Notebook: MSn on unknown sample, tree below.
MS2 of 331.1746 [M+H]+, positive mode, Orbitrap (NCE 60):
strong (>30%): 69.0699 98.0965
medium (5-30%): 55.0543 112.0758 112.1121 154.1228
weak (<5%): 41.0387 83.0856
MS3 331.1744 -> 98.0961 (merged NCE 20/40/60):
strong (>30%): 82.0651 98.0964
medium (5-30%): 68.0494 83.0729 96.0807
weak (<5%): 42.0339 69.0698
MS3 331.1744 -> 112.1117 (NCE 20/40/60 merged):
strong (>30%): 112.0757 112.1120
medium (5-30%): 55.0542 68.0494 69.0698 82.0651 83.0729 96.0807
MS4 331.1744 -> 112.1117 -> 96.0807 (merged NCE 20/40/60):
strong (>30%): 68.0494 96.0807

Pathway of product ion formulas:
C15H22F3N4O+ -(C9H10F3N3O)-> C6H12N+
C15H22F3N4O+ -(C8H8F3N3O)-> C7H14N+ -(CH4)-> C6H10N+
formula	C15H21F3N4O
smiles	CC1CCN(C(=O)NCc2nccc(C(F)(F)F)n2)CC1(C)C
